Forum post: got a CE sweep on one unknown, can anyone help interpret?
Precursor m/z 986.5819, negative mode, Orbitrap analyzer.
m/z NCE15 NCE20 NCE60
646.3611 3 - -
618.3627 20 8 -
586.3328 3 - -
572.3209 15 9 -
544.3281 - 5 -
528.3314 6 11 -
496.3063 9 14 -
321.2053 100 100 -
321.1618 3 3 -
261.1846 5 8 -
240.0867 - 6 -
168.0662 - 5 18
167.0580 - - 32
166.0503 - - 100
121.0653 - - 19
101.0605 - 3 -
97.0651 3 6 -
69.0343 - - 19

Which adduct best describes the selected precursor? [M+HCOO]-
Peak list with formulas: 618.3627 C34H52NO9-; 572.3209 C32H46NO8-; 528.3314 C31H46NO6-; 321.2053 C19H29O4-; 121.0653 C8H9O-; 69.0343 C4H5O-
Which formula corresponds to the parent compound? C53H83NO13
Connectivity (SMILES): CCOC(=O)C1CCCCN1C(=O)C(=O)C1(O)OC(CC(OC)C(C)=CC=CC=CC(C)CC(C)C(=O)C(OC)C(O)C(C)=CC(C)C(=O)C=CC(C)CC2CCC(O)C(OC)C2)CCC1C
Identity: Seco Rapamycin ethyl ester
